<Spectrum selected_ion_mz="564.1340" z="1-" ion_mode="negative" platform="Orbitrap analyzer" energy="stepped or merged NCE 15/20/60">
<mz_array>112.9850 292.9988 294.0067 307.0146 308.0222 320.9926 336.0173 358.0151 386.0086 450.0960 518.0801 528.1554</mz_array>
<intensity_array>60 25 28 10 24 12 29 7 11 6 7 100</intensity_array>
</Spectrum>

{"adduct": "[M+Cl]-", "neutral_mass": "529.1647", "fragments": "528.1554 C26H28Cl2N5O3-, 358.0151 C17H10Cl2N3O2-, 336.0173 C17H7ClN3O3-", "formula": "C26H29Cl2N5O3", "rdbe": "14", "groups": "methoxy; tertiary amine; aniline nitrogen; nitrile; benzene ring; pyridine; piperazine", "smiles": "Clc1cc(Cl)c(OC)cc1Nc1c(C#N)cnc2cc(OCCCN3CCN(C)CC3)c(OC)cc12", "name": "Bosutinib"}
